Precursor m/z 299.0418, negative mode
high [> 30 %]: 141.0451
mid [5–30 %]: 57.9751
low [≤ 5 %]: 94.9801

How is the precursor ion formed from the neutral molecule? [M-H]-
State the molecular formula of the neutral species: C16H13ClN2S
Substructures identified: benzene ring; indole; aryl chloride
Top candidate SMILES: NC(=S)c1cn(Cc2ccc(Cl)cc2)c2ccccc12
MS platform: Orbitrap ID-X
Collision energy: NCE 60%
